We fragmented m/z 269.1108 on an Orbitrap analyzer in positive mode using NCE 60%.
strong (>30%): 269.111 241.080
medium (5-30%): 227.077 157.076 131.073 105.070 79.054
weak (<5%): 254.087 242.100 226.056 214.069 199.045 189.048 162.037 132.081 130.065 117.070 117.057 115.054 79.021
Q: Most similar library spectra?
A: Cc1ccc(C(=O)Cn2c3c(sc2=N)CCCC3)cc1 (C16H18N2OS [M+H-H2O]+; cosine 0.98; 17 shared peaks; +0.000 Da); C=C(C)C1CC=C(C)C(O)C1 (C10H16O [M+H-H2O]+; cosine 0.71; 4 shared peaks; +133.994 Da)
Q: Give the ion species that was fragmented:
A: [M+H]+
Q: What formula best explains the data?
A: C16H16N2S
Q: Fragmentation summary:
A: 241.080 C14H13N2S+; 226.056 C13H10N2S+; 79.054 C6H7+
Q: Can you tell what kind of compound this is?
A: Imidazoles
Q: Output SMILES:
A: c1(-c2cn3c4c(sc3n2)CCCC4)ccc(C)cc1
Q: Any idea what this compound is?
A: Pifithrin-Beta
